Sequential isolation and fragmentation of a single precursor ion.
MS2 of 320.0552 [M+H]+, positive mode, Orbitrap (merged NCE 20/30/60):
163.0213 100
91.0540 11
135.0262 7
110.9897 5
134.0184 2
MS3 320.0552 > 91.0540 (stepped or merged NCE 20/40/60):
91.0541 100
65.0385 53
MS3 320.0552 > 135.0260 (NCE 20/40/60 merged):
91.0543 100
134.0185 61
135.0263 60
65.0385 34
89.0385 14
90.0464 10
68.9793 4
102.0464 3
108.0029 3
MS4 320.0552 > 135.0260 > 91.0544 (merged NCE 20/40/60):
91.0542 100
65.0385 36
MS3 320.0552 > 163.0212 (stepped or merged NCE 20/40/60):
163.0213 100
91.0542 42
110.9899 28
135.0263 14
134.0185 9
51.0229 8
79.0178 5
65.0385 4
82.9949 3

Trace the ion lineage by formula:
C16H12F2NO2S+ -(C8H5F2NO2)-> C8H7S+ -(CS)-> C7H7+
C16H12F2NO2S+ -(C7H5F2NO)-> C9H7OS+
What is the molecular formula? C16H11F2NO2S
What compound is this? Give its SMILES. c1(CNC(=O)c2c(F)cccc2F)ccc(-c2ccsc2)o1
